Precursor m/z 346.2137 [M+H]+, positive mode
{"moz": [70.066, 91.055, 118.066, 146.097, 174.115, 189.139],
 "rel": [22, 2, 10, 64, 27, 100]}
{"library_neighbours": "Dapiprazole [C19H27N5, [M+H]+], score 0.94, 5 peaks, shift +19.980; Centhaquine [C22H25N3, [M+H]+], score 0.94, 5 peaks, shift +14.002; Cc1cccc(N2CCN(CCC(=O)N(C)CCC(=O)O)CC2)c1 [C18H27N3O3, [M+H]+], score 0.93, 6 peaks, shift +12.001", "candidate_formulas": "C9H28FN9O2S (-1.9 ppm), C19H27N3O3 (+3.4 ppm), C19H27F4N (-4.5 ppm); 26 CHNOPSFCl formulas within 10 ppm", "formula": "C19H27N3O3", "fragments": "189.139 C12H17N2+, 174.115 C11H14N2+, 146.097 C10H12N+, 118.066 C8H8N+, 70.066 C4H8N+", "diagnostic_ions": "70.066 = pyrrolinium (proline/pyrrolidine immonium)", "smiles": "N1(CCC(=O)N2CCCC2C(=O)O)CCN(c2cccc(C)c2)CC1", "instrument": "Bruker timsTOF Pro 2", "collision_energy": "40 eV", "ccs": "189.8"}
